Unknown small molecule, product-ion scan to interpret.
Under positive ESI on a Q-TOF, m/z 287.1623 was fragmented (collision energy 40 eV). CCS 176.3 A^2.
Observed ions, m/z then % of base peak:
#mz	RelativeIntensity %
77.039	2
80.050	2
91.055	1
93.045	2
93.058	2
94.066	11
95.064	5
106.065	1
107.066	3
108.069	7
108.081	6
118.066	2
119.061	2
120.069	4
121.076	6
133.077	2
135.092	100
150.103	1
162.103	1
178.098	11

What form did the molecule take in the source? [M+H]+. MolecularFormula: C14H18N6O. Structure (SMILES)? C1Cc2nn(C)cc2C(NC(=O)c2cn(C3CC3)nn2)C1. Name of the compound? 1-cyclopropyl-N-(2-methyl-4,5,6,7-tetrahydro-2H-indazol-4-yl)-1H-1,2,3-triazole-4-carboxamide.
